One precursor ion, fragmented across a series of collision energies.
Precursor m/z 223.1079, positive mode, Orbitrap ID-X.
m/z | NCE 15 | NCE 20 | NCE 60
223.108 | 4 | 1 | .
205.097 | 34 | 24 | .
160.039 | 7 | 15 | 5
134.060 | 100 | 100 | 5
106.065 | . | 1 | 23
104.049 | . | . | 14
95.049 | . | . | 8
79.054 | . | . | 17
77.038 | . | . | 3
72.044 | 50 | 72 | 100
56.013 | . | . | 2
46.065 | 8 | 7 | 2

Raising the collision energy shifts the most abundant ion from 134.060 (C8H8NO+) to 72.044 (C3H6NO+).
What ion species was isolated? [M+H]+
Which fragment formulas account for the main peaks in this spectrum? 205.097 C11H13N2O2+, 160.039 C9H6NO2+, 134.060 C8H8NO+, 106.065 C7H8N+, 104.049 C7H6N+, 79.054 C6H7+, 72.044 C3H6NO+
Give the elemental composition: C11H14N2O3
Best-matching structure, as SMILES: Cc1ccc(NC(=O)N(C)C)c(C(=O)O)c1
